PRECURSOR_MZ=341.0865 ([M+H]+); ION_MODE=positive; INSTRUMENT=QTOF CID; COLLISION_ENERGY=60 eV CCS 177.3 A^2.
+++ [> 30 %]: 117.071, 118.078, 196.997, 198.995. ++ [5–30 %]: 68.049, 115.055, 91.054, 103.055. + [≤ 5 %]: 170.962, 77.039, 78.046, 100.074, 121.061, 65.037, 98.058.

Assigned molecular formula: C15H21BrN2O2. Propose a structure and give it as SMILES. COC1CNC(C(=O)NCc2c(C)cc(Br)cc2C)C1. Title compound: (2S,4S)-N-[(4-bromo-2,6-dimethylphenyl)methyl]-4-methoxypyrrolidine-2-carboxamide.
